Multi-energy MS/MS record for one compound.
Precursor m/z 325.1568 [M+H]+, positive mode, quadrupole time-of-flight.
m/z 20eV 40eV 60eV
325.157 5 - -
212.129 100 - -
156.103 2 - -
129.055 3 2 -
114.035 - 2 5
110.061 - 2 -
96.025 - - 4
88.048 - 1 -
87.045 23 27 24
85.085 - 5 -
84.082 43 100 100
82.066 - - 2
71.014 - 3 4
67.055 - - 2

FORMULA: C16H21FN2O4
SMILES: O=C(CC1OCCCO1)N1CCCC(Oc2ncccc2F)C1
